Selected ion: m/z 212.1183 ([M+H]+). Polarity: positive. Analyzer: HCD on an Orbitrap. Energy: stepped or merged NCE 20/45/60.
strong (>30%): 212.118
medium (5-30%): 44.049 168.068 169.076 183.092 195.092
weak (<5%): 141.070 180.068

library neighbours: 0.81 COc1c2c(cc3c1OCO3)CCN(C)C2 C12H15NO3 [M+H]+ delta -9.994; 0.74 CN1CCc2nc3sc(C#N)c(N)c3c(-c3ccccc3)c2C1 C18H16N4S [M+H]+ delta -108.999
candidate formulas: C13H13N3 (+0.4 ppm), C5H17N5O2S (+3.4 ppm)
formula: C13H13N3
precursor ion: C13H14N3+
fragments: 195.092 C13H11N2+; 183.092 C12H11N2+; 169.076 C11H9N2+; 168.068 C11H8N2+; 44.049 C2H6N+
neutral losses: H3N (ammonia) to 195.092
rdbe: 9
smiles: c1cnc2cc3c(cc2n1)C1CNCC3C1
name: Varenicline
